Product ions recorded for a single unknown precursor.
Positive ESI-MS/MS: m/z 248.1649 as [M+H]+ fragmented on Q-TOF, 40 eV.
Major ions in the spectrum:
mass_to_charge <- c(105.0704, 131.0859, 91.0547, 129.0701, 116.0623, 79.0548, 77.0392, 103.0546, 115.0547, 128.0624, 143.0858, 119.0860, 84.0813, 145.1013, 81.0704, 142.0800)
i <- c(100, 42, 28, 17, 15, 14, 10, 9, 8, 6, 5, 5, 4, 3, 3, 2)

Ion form [M+H]+; neutral M computed as 248.1649 - 1.0073 = 247.1576.
Mass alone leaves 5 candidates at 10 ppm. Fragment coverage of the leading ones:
C8H21N7S -1.2 ppm, 7%
C15H21NO2 +1.6 ppm, 99%
C12H22FNO3 -3.0 ppm, 3%
C8H18FN7O +7.8 ppm, 46%
Chosen: C15H21NO2. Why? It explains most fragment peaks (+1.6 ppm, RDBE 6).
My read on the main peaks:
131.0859 C10H11+, loss of C5H11NO2
129.0701 C10H9+, loss of C5H13NO2
116.0623 C9H8+, loss of C6H14NO2
105.0704 C8H9+, loss of C7H13NO2
91.0547 C7H7+, loss of C8H15NO2; benzyl/tropylium
For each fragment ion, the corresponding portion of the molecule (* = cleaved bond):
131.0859 *CCC(*)c1cccc(C)c1
129.0701 *CCC(*)c1cccc(C)c1
116.0623 *CC(*)c1cccc(C)c1
105.0704 *C(*)c1cccc(C)c1
The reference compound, Cc1cccc(C2CCCCCN2CC(=O)O)c1, has the formula C15H21NO2.
Stereochemistry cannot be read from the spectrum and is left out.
